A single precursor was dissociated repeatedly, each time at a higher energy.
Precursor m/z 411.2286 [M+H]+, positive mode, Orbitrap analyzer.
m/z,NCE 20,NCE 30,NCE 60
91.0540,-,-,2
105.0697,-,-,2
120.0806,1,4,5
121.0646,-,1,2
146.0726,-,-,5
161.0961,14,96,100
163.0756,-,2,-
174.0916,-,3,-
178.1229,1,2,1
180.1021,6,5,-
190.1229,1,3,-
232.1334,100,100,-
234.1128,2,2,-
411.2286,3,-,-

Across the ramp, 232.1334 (C14H18NO2+) is the base peak at the low end and 161.0961 (C11H13O+) at the high end.
1. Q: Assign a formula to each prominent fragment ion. 232.1334 C14H18NO2+, 161.0961 C11H13O+
2. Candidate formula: C24H30N2O4
3. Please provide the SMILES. COC(=O)C(Cc1ccccc1)NC(=O)CCNC(=O)c1ccc(C(C)(C)C)cc1
